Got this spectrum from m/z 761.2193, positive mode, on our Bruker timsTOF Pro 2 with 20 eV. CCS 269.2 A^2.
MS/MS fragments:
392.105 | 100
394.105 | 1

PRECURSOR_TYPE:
[2M+Na]+
Neutral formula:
C19H19N3O3S
